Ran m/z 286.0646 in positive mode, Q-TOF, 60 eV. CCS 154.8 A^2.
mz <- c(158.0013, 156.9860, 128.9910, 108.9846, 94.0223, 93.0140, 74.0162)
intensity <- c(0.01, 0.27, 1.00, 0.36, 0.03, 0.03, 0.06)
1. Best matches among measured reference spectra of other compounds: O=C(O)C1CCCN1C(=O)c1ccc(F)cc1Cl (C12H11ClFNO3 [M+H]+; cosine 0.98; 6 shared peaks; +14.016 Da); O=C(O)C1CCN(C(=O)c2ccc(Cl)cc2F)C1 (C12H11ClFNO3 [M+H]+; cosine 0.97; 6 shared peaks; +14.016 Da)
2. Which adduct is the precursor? [M+H]+
3. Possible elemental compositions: C14H8F5N (-1.3 ppm), C13H13ClFNO3 (+1.8 ppm), C9H12ClN7S (+3.4 ppm), C7H13F5NO3P (+7.0 ppm); 42 CHNOPSFCl formulas within 10 ppm
4. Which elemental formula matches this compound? C13H13ClFNO3
5. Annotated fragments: 156.9860 C7H3ClFO+, 128.9910 C6H3ClF+
6. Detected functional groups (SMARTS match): carboxylic acid; amide; benzene ring; piperidine; aryl fluoride; aryl chloride
7. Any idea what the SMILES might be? C1(C(=O)O)CCCCN1C(=O)c1cccc(F)c1Cl
8. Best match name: (2R)-1-(2-chloro-3-fluorobenzoyl)piperidine-2-carboxylic acid
